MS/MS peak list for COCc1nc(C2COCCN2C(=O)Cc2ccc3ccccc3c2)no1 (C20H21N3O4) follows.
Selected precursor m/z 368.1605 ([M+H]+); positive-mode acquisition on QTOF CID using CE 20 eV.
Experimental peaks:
STRONG (30-100%) | 86.061 [C4H8NO+] 200.104 [C8H14N3O3+]
MEDIUM (5-30%) | 141.070 [C11H9+] 254.118 [C16H16NO2+]
WEAK (0-5%) | 170.093 [C7H12N3O2+] 368.161 [C20H22N3O4+]
CCS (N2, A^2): 192.4
